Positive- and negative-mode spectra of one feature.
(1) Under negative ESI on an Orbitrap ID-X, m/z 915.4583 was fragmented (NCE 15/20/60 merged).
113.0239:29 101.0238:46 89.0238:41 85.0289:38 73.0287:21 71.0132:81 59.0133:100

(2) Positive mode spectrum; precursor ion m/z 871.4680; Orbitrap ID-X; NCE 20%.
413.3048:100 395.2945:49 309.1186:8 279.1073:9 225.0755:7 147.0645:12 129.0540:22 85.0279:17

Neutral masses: 870.4601 from 915.4583 as [M+HCOO]-; 870.4607 from 871.4680 as [M+H]+.
Anyone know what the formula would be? C44H70O17. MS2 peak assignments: from the [M+H]+ precursor, 413.3048 C27H41O3+; 395.2945 C27H39O2+; 147.0645 C6H11O4+; 129.0540 C6H9O3+; 85.0279 C4H5O2+. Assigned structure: CC1CCC2(OC1)OC1CC3C4CC=C5CC(OC6OC(CO)C(OC7OCC(O)C(O)C7O)C(O)C6OC6OC(C)C(O)C(O)C6O)CCC5(C)C4CCC3(C)C1(O)C2C. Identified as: 17-Hydroxy sprengerinin C.
